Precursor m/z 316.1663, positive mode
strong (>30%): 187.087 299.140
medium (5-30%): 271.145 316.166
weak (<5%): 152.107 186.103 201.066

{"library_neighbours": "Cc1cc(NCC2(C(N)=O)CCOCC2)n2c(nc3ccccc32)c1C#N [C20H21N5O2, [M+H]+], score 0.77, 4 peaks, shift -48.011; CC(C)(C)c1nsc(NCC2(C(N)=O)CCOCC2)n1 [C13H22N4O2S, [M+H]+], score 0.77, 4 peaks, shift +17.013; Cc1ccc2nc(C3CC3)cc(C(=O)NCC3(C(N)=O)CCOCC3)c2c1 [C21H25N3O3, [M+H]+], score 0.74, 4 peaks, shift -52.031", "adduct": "[M+H]+", "neutral_mass": "315.1583", "formula": "C17H21N3O3", "neutral_losses": "H3N (ammonia) to 299.140, CH3NO (formamide (or NH3 + CO)) to 271.145", "groups": "amide, methoxy, benzene ring, pyridine", "smiles": "COc1ccc2ccc(NCC3(C(N)=O)CCOCC3)nc2c1", "instrument": "Orbitrap ID-X", "collision_energy": "30% (normalized)"}
